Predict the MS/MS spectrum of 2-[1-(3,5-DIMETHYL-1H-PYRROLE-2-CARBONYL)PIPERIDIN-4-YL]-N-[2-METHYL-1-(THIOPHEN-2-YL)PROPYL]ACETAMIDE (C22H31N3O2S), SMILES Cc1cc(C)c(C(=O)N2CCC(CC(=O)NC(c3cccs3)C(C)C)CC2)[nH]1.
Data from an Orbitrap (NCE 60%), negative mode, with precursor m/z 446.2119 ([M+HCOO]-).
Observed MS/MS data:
41.998 3
44.998 100
82.995 45
94.066 3
124.076 2
137.071 9
195.150 22
279.154 7
